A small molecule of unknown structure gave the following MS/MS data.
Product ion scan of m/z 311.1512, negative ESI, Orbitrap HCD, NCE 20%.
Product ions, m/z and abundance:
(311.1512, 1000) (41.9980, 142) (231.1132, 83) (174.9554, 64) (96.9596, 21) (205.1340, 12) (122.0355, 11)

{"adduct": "[M-H]-", "fragments": "231.1132 C13H15N2O2-; 41.9980 CNO-", "diagnostic_ions": "41.9980 = cyanate", "formula": "C17H20N4O2", "rdbe": "10", "groups": "amide; benzene ring", "smiles": "Cc1ccc(C(=O)NCCCNC(=O)c2cnccn2)cc1C"}
